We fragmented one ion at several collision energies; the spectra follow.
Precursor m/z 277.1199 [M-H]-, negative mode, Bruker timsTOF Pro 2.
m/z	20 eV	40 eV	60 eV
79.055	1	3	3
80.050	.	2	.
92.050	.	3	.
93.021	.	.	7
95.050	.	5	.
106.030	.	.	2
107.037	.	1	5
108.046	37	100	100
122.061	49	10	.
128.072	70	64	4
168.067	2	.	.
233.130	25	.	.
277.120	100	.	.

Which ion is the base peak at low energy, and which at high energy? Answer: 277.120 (C14H17N2O4-) and 108.046 (C6H6NO-), respectively.
FRAGMENTS: 233.130 C13H17N2O2-; 128.072 C6H10NO2-; 122.061 C7H8NO-; 108.046 C6H6NO-
FORMULA: C14H18N2O4
SMILES: Cc1ccn(CC(=O)NC(CC2CC2)C(=O)O)c(=O)c1
